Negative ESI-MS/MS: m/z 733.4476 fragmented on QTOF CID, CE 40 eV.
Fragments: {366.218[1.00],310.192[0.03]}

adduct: [2M-H]-
formula: C22H29N3O2
groups: amide; benzene ring; pyridine; piperidine
smiles: CCC(=O)N1CCCC(C(=O)Nc2c(C(C)C)c(C)nc3ccccc23)C1
